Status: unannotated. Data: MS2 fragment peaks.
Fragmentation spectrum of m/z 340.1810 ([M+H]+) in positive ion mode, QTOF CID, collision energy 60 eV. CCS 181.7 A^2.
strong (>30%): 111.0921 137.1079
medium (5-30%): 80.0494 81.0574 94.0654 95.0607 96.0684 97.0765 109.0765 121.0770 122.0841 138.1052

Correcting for [M+H]+, the parent compound comes out at 340.1810 - 1.0073 = 339.1737 Da.
Of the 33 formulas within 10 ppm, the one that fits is C15H25N5O2S (+2.4 ppm, RDBE 6).
How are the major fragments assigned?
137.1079 C8H13N2+, loss of C7H13N3O2S
122.0841 C7H10N2+, loss of C8H16N3O2S
111.0921 C6H11N2+, loss of C9H15N3O2S
109.0765 C6H9N2+, loss of C9H17N3O2S
97.0765 C5H9N2+, loss of C10H17N3O2S
96.0684 C5H8N2+, loss of C10H18N3O2S
95.0607 C5H7N2+, loss of C10H19N3O2S
What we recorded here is 1-ethyl-3,5-dimethyl-N-[1-(1,3,5-trimethyl-1H-pyrazol-4-yl)ethyl]-1H-pyrazole-4-sulfonamide, with formula C15H25N5O2S and SMILES CCn1nc(C)c(S(=O)(=O)NC(C)c2c(C)nn(C)c2C)c1C.
